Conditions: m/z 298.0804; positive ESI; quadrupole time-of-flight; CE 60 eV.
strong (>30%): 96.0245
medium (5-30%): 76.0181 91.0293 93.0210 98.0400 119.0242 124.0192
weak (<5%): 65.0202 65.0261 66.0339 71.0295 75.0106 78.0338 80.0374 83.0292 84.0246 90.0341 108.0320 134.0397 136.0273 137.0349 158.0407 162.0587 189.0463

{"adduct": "[M+H]+", "formula": "C13H10F3N3O2", "groups": "amide; pyridine; aryl fluoride", "smiles": "O=C(Nc1cccc(OCC(F)F)n1)c1cncc(F)c1"}
